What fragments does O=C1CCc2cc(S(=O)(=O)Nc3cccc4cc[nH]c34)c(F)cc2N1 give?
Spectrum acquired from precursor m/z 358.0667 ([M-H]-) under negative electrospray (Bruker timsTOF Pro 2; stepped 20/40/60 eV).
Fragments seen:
x=144.045 int=0.30, x=164.052 int=0.29, x=228.014 int=0.03, x=232.088 int=0.03, x=246.068 int=0.04, x=246.105 int=0.04, x=272.084 int=0.03, x=273.091 int=0.06, x=274.099 int=0.19, x=338.062 int=1.00,
x=358.068 int=0.08
Collision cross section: 179.2
